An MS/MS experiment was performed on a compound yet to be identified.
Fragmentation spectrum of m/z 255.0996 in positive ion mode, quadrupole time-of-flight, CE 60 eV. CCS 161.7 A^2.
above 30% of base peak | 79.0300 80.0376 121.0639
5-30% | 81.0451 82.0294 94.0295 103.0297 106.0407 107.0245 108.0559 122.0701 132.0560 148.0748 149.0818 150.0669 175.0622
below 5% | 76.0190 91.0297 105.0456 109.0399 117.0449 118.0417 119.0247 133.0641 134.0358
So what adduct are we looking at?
[M+H]+
MolecularFormula:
C12H10N6O
Enter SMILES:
Cc1nc2ccc(NC(=O)c3cncnc3)cn2n1
